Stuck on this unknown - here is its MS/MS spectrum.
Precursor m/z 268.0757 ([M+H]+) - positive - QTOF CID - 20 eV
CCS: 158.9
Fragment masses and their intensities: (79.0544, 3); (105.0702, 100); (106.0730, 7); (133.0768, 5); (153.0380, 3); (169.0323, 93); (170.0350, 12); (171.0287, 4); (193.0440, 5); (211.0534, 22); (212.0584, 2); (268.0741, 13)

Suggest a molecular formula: C11H13N3O3S. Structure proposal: CCc1cccc(S(=O)(=O)Nc2nonc2C)c1.
